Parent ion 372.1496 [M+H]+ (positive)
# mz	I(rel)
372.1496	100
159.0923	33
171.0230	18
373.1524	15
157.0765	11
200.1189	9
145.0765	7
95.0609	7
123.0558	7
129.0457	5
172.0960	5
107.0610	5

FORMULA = C18H21N5O2S
FRAGMENTS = 200.1189 C12H14N3+, 159.0923 C10H11N2+, 157.0765 C10H9N2+, 145.0765 C9H9N2+, 129.0457 C8H5N2+, 107.0610 C6H7N2+, 95.0609 C5H7N2+
SMILES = N#Cc1ccccc1N1CCCN(S(=O)(=O)c2cnc3n2CCC3)CC1
NAME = 2-(4-{5H,6H,7H-pyrrolo[1,2-a]imidazole-3-sulfonyl}-1,4-diazepan-1-yl)benzonitrile
INSTRUMENT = Bruker timsTOF Pro 2
COLLISION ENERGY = 20/40/60 eV combined
CCS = 181.5
